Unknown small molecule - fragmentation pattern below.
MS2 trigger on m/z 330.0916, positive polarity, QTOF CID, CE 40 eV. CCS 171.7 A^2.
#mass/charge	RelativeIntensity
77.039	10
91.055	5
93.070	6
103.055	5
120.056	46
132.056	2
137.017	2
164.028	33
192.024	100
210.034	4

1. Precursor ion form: [M+H]+
2. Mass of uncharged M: 329.0834
3. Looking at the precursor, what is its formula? C16H16N3O3S+
4. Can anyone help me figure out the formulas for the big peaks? 192.024 C8H6N3OS+; 164.028 C7H6N3S+; 103.055 C8H7+; 93.070 C7H9+; 91.055 C7H7+; 77.039 C6H5+
5. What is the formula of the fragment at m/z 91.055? C7H7+
6. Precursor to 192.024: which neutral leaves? C8H10O2
7. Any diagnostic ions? 77.039 = phenyl
8. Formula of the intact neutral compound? C16H15N3O3S
9. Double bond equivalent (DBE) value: 11
10. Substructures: ester; benzene ring; pyrazole; thiazole
11. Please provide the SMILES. n1cc(-c2nc(C(=O)OCCOc3ccccc3)cs2)cn1C
